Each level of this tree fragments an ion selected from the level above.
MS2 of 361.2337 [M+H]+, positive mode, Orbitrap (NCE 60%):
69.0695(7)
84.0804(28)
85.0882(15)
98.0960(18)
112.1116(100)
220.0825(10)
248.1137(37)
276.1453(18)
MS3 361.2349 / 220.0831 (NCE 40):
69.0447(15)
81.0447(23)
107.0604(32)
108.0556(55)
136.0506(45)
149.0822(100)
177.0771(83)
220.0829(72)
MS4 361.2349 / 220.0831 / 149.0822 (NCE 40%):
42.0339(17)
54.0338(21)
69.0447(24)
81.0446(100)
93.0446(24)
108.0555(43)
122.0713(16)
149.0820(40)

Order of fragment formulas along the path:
C18H29N6O2+, minus C9H19N gives C9H10N5O2+, minus C2HNO2 gives C7H9N4+
Q: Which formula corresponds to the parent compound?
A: C18H28N6O2
Q: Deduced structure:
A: Cn1c(=O)[nH]c(=O)c2c1nc(N1CCCCC1)n2CCN1CCCCC1
